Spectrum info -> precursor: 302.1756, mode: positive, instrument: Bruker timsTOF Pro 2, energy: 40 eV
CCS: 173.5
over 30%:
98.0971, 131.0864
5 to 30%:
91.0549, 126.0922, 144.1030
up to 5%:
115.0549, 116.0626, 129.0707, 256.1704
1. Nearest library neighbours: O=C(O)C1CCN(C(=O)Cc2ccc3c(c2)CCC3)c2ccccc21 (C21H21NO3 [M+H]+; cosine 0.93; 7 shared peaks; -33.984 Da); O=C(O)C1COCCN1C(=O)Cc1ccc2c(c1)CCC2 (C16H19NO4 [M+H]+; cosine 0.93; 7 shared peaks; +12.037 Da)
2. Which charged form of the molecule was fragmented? [M+H]+
3. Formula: C18H23NO3
4. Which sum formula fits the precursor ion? C18H24NO3+
5. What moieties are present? carboxylic acid, amide, benzene ring, piperidine
6. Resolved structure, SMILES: CC1(C(=O)O)CCCN(C(=O)Cc2ccc3c(c2)CCC3)C1
